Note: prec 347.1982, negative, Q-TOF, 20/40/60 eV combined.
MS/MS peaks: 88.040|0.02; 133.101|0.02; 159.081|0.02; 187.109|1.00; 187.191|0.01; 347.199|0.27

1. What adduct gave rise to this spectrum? [M-H]-
2. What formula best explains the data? C19H28N2O4
3. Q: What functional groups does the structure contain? carboxylic acid; amide; tertiary amine; benzene ring; morpholine
4. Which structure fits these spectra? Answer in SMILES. Cc1cc(C)cc(C)c1CC(=O)N1CCOC(CN(C)CC(=O)O)C1
